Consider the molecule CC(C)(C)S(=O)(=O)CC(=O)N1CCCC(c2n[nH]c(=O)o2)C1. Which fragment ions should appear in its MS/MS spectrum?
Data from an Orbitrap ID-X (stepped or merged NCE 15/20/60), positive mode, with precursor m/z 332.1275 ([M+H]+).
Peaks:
43.018 3
84.080 11
97.076 3
98.084 3
112.075 10
126.102 19
141.066 8
150.052 4
170.093 17
212.103 100
259.073 3
332.127 4
